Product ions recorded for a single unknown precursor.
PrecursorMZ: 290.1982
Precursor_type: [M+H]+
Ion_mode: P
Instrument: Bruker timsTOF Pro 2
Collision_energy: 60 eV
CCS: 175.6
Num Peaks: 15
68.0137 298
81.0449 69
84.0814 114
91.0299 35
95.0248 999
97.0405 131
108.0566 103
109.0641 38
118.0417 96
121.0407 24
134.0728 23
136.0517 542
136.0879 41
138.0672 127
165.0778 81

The [M+H]+ assignment implies a neutral mass of 290.1982 - 1.0073 = 289.1909 Da.
Candidates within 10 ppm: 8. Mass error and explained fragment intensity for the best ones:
C12H24FN5O2 -1.7 ppm, 27%
C15H23N5O +2.3 ppm, 100%
C13H28N3O2P -3.4 ppm, 27%
C15H31NS2 +3.9 ppm, 7%
C12H27N5OS -9.4 ppm, 24%
The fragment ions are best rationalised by C15H23N5O (delta +2.3 ppm, RDBE 7).
Working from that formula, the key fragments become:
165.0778 C7H9N4O+, loss of C8H15N
138.0672 C6H8N3O+, loss of C9H16N2
136.0517 C6H6N3O+, loss of C9H18N2
118.0417 C6H4N3+, loss of C9H20N2O
108.0566 C5H6N3+, loss of C10H18N2O
84.0814 C5H10N+, loss of C10H14N4O; tetrahydropyridinium (piperidine type)
68.0137 C3H2NO+, loss of C12H22N4
Fragment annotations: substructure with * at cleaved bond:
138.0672 *C(=O)c1cnc(C)nc1N
136.0517 *C(=O)c1cnc(C)nc1N
108.0566 *c1cnc(C)nc1N
ID: C1(CNC2CCN(C(=O)c3cnc(C)nc3N)CC2)CC1  FORMULA: C15H23N5O
